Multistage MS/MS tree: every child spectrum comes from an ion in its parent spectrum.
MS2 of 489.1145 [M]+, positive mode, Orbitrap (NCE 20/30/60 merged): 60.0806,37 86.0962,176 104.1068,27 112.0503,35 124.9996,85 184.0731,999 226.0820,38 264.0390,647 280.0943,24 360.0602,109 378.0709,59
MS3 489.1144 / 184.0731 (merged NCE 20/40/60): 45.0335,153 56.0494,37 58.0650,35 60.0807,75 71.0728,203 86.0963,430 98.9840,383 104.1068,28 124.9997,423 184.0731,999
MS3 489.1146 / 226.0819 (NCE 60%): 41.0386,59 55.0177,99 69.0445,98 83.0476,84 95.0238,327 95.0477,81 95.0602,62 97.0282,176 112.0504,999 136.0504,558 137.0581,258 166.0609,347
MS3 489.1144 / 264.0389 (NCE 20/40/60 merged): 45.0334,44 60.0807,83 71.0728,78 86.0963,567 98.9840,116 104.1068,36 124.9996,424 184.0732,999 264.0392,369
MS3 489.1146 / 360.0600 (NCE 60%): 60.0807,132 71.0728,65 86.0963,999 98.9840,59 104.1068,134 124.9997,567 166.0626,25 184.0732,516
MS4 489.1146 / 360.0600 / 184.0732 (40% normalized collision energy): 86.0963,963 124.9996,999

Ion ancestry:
C14H27N4O11P2+, minus C9H12N3O7P gives C5H15NO4P+
C14H27N4O11P2+, minus C5H15NO7P2 gives C9H12N3O4+
C14H27N4O11P2+, minus C9H11N3O4 gives C5H16NO7P2+
C14H27N4O11P2+, minus C4H7N3O2 gives C10H20NO9P2+, minus C5H5O5P gives C5H15NO4P+
- MolecularFormula: C14H27N4O11P2+
- In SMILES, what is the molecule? C[N+](C)(C)CCOP(=O)(O)OP(=O)(O)OCC1OC(n2ccc(N)nc2=O)C(O)C1O
- Compound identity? CDP-choline
